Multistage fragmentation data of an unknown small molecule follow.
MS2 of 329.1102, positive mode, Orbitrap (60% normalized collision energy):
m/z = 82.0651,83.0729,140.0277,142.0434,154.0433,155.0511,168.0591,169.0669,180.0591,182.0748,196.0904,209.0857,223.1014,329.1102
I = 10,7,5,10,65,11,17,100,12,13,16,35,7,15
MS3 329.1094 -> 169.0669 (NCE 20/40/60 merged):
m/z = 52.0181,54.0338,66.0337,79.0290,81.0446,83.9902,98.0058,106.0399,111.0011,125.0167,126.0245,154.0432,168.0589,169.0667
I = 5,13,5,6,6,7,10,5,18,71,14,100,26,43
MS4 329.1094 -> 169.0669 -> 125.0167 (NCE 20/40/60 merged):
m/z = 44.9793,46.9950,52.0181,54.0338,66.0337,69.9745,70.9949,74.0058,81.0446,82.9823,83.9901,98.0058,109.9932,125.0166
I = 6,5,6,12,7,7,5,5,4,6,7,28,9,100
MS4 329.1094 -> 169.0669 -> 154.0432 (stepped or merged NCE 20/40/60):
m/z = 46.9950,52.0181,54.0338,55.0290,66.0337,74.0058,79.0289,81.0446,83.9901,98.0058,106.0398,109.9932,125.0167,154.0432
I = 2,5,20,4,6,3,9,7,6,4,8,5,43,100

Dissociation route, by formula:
C13H21N4O2S2+ -(C6H10NO2S)-> C7H11N3S+ -(C2H6N)-> C5H5N2S+
C13H21N4O2S2+ -(C6H10NO2S)-> C7H11N3S+ -(CH3)-> C6H8N3S+
Adduct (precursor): [M+H]+. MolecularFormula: C13H20N4O2S2. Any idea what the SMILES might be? CSc1nccc(N2CCCN(S(=O)(=O)C3CC3)CC2)n1.
